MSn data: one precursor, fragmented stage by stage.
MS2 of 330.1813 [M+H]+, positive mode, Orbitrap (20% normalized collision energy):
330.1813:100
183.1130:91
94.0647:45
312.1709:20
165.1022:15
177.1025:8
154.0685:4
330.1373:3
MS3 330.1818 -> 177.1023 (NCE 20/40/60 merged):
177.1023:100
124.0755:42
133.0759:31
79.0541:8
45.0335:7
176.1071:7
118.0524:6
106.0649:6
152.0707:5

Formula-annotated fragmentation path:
C18H24N3O3+ -(C8H11NO2)-> C10H13N2O+
Which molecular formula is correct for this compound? C18H23N3O3
Putative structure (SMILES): Cc1noc(C)c1CC(=O)N1CCC(O)(Cc2ccncc2)CC1
